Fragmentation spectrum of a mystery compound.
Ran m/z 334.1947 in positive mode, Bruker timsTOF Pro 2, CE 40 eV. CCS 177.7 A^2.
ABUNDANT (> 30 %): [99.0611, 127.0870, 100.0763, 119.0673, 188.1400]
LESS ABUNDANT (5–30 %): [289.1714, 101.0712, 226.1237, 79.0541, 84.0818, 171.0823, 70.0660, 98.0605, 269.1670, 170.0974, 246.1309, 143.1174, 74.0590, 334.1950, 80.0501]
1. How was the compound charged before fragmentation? [M+H]+
2. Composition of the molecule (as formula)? C15H25F2N3O3
3. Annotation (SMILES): CN(CC(N)=O)CC1CN(C(=O)C2CCC(F)(F)CC2)CCO1
4. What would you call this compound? 2-({[4-(4,4-difluorocyclohexanecarbonyl)morpholin-2-yl]methyl}(methyl)amino)acetamide
